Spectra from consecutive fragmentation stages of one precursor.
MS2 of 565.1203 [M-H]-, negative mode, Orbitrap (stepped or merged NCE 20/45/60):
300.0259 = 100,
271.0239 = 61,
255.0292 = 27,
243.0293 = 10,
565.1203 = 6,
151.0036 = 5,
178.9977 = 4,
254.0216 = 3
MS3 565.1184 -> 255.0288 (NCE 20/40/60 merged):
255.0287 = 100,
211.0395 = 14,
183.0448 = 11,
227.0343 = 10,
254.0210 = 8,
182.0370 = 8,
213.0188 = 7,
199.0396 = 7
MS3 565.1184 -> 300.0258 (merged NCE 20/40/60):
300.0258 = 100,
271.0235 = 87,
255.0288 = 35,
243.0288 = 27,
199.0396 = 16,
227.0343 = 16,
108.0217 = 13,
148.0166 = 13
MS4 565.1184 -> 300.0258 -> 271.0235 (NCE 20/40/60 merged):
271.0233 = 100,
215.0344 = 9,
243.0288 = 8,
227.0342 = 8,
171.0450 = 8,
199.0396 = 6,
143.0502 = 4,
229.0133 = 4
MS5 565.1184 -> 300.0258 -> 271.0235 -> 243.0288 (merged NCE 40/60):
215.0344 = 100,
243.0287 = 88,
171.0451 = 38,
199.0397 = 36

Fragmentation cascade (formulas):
C25H25O15- -(C11H18O10)-> C14H7O5-
C25H25O15- -(C10H17O8)-> C15H8O7- -(CHO)-> C14H7O6- -(CO)-> C13H7O5-
1. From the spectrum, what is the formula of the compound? C25H26O15
2. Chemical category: Flavonoids / Flavonoid glycosides
3. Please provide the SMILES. O=c1c(OC2OC(CO)C(O)C2OC2OCC(O)C(O)C2O)c(-c2ccc(O)c(O)c2)oc2cc(O)cc(O)c12
4. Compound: Quercetin 3-xylosyl-(1->2)-alpha-L-arabinofuranoside
5. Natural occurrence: Persoonia gunnii, Cenarrhenes nitida and 2 more
